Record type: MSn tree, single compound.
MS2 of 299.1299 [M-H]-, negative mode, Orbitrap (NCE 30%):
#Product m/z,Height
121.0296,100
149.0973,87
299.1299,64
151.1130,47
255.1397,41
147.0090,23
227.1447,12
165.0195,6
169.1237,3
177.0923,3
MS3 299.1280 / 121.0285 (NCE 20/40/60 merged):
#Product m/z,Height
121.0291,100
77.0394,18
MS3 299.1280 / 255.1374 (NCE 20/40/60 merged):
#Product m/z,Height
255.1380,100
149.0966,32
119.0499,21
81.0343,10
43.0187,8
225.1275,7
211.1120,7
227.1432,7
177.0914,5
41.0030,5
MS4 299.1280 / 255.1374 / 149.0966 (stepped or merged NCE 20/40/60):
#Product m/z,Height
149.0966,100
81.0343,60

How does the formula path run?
C18H19O4-, minus C11H14O2 gives C7H5O2-
C18H19O4-, minus CO2 gives C17H19O2-, minus C7H6O gives C10H13O-
FORMULA	C18H20O4
SMILES	C12CCCC1C1CC(OC(=O)c3ccccc3C(=O)O)C2C1
